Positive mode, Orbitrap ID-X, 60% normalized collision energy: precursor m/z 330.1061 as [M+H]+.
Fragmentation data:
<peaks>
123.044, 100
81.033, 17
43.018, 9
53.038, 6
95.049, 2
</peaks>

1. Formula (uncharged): C14H14F3N3O3
2. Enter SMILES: Cc1cc(C(=O)NCCn2nc(C(F)(F)F)ccc2=O)c(C)o1
